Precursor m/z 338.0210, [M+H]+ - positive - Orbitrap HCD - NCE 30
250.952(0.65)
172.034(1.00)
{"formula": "C15H16BrNOS", "fragments": "250.952 C11H8BrS+, 172.034 C11H8S+", "neutral_losses": "C4H9NO (morpholine) to 250.952", "smiles": "Brc1cc(CN2CCOCC2)c(-c2ccccc2)s1"}
